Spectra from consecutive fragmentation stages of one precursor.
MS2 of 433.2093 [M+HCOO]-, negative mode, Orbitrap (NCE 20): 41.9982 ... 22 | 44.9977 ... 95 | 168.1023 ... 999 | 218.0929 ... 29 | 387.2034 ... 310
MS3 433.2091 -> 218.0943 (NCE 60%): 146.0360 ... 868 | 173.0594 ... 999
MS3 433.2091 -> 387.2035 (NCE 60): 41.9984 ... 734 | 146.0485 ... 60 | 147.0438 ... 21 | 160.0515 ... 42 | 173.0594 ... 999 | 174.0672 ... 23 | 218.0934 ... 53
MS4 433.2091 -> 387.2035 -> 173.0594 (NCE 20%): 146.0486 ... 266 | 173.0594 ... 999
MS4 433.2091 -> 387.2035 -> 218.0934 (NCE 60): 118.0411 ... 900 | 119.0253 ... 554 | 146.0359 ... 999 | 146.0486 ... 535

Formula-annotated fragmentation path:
C21H29N4O6- -(C10H17NO4)-> C11H12N3O2-
C21H29N4O6- -(CH2O2)-> C20H27N4O4- -(C11H20NO3)-> C9H7N3O-
C21H29N4O6- -(CH2O2)-> C20H27N4O4- -(C9H15NO2)-> C11H12N3O2-
{"formula": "C20H28N4O4", "smiles": "O=C(NCC1(O)CCCCCC1)Nc1ccc2nc(N3CCOCC3)oc2c1", "name": "1-[(1-hydroxycycloheptyl)methyl]-3-[2-(morpholin-4-yl)-1,3-benzoxazol-6-yl]urea"}
